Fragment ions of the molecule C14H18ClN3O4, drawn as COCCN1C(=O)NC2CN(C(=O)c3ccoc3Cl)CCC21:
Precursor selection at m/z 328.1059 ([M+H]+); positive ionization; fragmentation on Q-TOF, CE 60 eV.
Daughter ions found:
Dominant, over 30%: 128.9742 [C5H2ClO2+] | Intermediate, 5 to 30%: 72.9839 [C3H2Cl+] / 86.9632 / 100.9792 [C4H2ClO+]
Ion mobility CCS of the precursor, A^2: 163.9
